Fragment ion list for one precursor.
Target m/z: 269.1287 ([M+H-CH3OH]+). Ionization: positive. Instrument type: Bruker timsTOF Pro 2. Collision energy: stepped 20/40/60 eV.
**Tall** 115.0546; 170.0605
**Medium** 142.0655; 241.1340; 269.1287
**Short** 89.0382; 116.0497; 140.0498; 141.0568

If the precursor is [M+H-CH3OH]+, then M = 269.1287 + 31.0189 = 300.1476 Da.
Formula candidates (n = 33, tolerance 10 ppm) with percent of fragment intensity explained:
C8H22FN6O3P +0.4 ppm, 97%
C17H20N2O3 +0.8 ppm, 97%
C11H21N6O2P +4.3 ppm, 90%
C10H17FN8O2 +6.0 ppm, 92%
C8H25N6O2PS -7.0 ppm, 92%
Candidate C17H20N2O3 preferred (+0.8 ppm, RDBE 9); candidates such as C8H22FN6O3P achieve the same coverage only with more heteroatom kinds.
Annotated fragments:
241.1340 C15H17N2O+, loss of carbon monoxide (CO)
170.0605 C11H8NO+, loss of C5H9NO
142.0655 C10H8N+, loss of C6H9NO2
141.0568 C10H7N+, loss of C6H10NO2
140.0498 C10H6N+, loss of C6H11NO2
Candidate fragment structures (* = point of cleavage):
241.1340 *C(C)(C)N(C)C(=O)c1cccc2ccc(C)nc12
170.0605 *C(=O)c1cccc2ccc(C)nc12
142.0655 *c1cccc2ccc(C)nc12
141.0568 *c1cccc2ccc(C)nc12
Solution: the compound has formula C17H20N2O3 and SMILES COC(=O)C(C)(C)N(C)C(=O)c1cccc2ccc(C)nc12.
